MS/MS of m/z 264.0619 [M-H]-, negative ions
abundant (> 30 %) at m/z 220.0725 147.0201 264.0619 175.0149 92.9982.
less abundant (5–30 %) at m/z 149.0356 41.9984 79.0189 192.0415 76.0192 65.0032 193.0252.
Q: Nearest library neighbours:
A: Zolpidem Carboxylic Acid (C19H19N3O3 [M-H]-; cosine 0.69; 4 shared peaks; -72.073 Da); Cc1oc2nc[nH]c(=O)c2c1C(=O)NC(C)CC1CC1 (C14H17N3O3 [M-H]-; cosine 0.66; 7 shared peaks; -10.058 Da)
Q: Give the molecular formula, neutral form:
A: C11H11N3O5
Q: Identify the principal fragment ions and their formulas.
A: 220.0725 C10H10N3O3-, 192.0415 C8H6N3O3-, 175.0149 C8H3N2O3-, 149.0356 C7H5N2O2-, 147.0201 C7H3N2O2-, 41.9984 CNO-
Q: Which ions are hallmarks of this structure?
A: 41.9984 = cyanate
Q: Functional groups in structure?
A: carboxylic acid; amide; furan; pyrimidine
Q: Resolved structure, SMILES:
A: Cc1oc2nc[nH]c(=O)c2c1C(=O)NC(C)C(=O)O
Q: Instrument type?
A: Orbitrap ID-X, MSn scans merged into one pseudo-MS2
Q: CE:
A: merged NCE 20/30/40/60
